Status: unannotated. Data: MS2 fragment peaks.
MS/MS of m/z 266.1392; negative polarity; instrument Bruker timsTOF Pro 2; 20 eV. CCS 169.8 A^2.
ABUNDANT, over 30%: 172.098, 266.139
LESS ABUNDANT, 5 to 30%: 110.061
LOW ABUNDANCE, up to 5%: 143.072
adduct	[M-H]-
neutral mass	267.1471
precursor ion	C14H20NO4-
fragments	172.098 C8H14NO3-; 110.061 C6H8NO-
formula	C14H21NO4
rdbe	5
groups	carboxylic acid; amide
smiles	O=C(C=C1CCC1)NCC(C(=O)O)C1CCOCC1
